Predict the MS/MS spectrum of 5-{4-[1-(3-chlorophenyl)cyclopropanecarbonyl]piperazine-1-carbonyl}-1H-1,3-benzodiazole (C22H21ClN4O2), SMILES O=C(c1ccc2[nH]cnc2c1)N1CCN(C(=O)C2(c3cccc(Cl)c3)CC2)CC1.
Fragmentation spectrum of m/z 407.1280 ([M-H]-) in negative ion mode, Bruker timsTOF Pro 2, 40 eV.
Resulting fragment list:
116.038   3.7 C7H4N2-
117.046   3.2 C7H5N2-
172.052   6.7 C9H6N3O-
186.067   8.7 C10H8N3O-
227.094   74.2 C12H11N4O-
229.110   64.7 C12H13N4O-
255.124   9.0 C14H15N4O-
407.128   100.0 C22H20ClN4O2-
CCS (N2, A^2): 206.3
